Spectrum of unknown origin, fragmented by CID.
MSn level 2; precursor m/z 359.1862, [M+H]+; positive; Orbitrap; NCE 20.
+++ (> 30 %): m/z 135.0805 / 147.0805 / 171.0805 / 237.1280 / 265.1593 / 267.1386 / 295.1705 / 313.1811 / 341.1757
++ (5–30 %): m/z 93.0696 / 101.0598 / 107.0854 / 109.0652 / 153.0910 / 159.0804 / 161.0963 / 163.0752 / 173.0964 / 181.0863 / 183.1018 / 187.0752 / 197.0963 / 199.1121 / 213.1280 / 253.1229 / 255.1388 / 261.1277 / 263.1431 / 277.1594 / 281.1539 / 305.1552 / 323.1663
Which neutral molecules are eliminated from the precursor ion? H2O (water) to 341.1757. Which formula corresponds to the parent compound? C21H26O5. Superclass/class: Lipids and lipid-like molecules > Steroids and steroid derivatives > Hydroxysteroids. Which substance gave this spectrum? prednisone. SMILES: CC12C=CC(=O)C=C1CCC1C2C(=O)CC2(C)C1CCC2(O)C(=O)CO.
